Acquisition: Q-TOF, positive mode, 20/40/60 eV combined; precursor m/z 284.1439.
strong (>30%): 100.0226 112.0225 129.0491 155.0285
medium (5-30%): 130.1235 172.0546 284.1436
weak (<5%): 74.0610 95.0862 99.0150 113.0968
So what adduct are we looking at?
[M+H]+
MONOISOTOPIC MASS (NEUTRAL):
283.1354
Fragment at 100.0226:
C4H6NS+
Which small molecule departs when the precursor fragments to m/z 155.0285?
C7H15NO
Best-fit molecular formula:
C13H21N3O2S
Sum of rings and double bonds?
5
Structural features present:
urea; thiazole
Suggested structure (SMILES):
CC1(C)CC(NC(=O)NCCc2nccs2)CCO1
